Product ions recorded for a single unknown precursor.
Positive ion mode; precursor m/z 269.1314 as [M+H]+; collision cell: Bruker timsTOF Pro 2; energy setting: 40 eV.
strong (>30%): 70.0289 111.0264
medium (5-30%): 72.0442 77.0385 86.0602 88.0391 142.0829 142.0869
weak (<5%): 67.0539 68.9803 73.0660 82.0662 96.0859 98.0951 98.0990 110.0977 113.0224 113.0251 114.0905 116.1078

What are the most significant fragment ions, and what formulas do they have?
111.0264 C6H7S+, 86.0602 C4H8NO+, 70.0289 C3H4NO+
Predicted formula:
C13H20N2O2S
Unsaturation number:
5
Any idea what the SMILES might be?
Cc1ccsc1CNC(=O)N1CCOC(C)C1C
What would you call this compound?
2,3-dimethyl-N-[(3-methylthiophen-2-yl)methyl]morpholine-4-carboxamide
